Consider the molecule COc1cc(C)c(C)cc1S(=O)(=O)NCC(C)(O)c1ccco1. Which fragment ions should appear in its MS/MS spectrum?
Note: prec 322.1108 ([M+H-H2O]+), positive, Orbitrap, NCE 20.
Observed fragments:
<pre>
• 94.065,4 [C6H8N+]
• 122.060,14 [C7H8NO+]
• 123.068,100 [C7H9NO+]
• 183.047,7 [C9H11O2S+]
• 199.042,3 [C9H11O3S+]
• 217.053,7
</pre>
